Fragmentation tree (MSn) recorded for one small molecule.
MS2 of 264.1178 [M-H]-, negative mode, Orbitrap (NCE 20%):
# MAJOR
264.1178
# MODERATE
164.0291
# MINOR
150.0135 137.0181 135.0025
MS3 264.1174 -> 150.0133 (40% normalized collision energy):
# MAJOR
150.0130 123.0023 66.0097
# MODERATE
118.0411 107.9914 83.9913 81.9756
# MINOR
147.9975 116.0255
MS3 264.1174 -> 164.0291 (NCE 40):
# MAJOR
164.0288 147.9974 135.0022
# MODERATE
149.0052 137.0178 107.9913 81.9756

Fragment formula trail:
C13H18N3OS- -(C7H14O)-> C6H4N3S-
C13H18N3OS- -(C6H12O)-> C7H6N3S-
1. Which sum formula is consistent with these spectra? C13H19N3OS
2. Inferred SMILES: CC(C)(C)CC(O)CNc1ncnc2ccsc12
